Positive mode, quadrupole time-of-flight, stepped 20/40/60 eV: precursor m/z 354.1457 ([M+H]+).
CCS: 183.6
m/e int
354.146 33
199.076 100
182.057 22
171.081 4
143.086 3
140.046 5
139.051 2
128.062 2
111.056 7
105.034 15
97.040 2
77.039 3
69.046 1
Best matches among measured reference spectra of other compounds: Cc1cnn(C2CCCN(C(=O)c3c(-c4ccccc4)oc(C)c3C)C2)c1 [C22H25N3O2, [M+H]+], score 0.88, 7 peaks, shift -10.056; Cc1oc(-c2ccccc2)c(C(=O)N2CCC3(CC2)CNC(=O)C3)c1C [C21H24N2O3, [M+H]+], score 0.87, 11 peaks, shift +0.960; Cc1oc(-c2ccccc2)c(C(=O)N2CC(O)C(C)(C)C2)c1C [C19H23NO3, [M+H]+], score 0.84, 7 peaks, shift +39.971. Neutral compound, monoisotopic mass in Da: 353.1376. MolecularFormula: C19H19N3O4. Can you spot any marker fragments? 77.039 = phenyl. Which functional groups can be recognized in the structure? amide; imide; urea; benzene ring; piperazine; furan. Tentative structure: Cc1oc(-c2ccccc2)c(C(=O)N2CCN3C(=O)NC(=O)C3C2)c1C.
